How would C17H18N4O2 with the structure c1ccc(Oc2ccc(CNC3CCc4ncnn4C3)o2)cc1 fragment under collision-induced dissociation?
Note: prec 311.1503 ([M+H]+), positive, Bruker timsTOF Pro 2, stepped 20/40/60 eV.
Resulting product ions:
311.151 | 31 (C17H19N4O2+)
217.109 | 3 (C11H13N4O+)
173.060 | 100 (C11H9O2+)
151.099 | 10 (C7H11N4+)
145.066 | 7 (C10H9O+)
131.050 | 4 (C9H7O+)
127.055 | 3 (C10H7+)
117.071 | 7 (C9H9+)
115.055 | 4 (C9H7+)
91.055 | 2
79.018 | 2 (C5H3O+)
77.039 | 17 (C6H5+)
Collision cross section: 163.8
